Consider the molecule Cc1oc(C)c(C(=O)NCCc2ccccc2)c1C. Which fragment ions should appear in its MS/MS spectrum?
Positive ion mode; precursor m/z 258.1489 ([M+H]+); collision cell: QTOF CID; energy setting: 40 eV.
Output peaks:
77.0389=229 C6H5+
79.0545=260 C6H7+
95.0493=113 C6H7O+
103.0545=204 C8H7+
105.0703=999 C8H9+
109.0652=90 C7H9O+
111.0808=117 C7H11O+
137.0601=446 C8H9O2+
